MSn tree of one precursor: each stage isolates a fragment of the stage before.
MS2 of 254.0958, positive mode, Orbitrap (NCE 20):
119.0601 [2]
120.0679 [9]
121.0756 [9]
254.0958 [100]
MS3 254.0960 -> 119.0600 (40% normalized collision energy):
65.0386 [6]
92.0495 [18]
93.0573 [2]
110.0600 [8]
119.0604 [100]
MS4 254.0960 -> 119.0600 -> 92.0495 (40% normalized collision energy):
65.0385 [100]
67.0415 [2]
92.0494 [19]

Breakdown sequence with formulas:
C11H16N3O2S+ -(C4H9NO2S)-> C7H7N2+ -(CHN)-> C6H6N+
Q: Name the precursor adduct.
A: [M+H]+
Q: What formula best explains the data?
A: C11H15N3O2S
Q: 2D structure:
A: c1ccnc2c1CCN2S(=O)(=O)N1CCCC1
